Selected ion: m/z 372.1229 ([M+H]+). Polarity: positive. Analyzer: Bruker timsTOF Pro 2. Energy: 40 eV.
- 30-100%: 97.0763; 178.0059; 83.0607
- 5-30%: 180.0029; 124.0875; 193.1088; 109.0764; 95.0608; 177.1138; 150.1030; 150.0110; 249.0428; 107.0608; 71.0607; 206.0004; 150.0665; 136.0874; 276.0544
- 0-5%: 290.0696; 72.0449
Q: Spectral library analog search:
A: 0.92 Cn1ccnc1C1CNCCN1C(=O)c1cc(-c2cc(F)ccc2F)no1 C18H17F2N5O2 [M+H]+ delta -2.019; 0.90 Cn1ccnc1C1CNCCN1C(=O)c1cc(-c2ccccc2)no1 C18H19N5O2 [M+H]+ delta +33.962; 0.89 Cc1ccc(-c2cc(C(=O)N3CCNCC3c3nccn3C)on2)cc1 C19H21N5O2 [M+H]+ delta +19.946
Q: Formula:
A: C18H18ClN5O2
Q: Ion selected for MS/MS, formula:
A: C18H19ClN5O2+
Q: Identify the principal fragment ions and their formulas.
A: 193.1088 C9H13N4O+, 178.0059 C9H5ClNO+, 177.1138 C9H13N4+, 124.0875 C6H10N3+, 109.0764 C6H9N2+, 97.0763 C5H9N2+, 95.0608 C5H7N2+, 83.0607 C4H7N2+
Q: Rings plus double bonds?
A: 12
Q: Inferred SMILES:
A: Cn1ccnc1C1CNCCN1C(=O)c1cc(-c2cccc(Cl)c2)no1
